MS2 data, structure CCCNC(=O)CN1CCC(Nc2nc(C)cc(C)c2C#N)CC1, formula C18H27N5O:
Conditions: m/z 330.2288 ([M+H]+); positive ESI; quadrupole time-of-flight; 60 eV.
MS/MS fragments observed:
72.0812 41
77.0391 7
80.0496 6
81.0571 6
84.0810 8
94.0655 6
96.0814 100
104.0496 10
131.0613 39
147.0923 9
148.0876 62
160.0877 19
172.0878 7
184.0889 7
185.0958 39
200.1186 76
Collision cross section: 187.9
